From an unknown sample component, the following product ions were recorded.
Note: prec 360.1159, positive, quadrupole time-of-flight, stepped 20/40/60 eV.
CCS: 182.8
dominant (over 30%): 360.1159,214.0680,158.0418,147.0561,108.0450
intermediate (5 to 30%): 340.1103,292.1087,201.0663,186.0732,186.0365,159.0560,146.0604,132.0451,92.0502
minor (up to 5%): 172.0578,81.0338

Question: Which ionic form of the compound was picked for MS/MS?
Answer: [M+H]+
Question: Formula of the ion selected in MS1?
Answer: C18H16F2N3O3+
Question: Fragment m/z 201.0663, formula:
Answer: C11H9N2O2+
Question: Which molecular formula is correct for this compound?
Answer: C18H15F2N3O3
Question: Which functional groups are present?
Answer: amide; benzene ring
Question: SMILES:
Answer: O=C(CCn1ncc(=O)c2ccccc21)Nc1ccc(OC(F)F)cc1
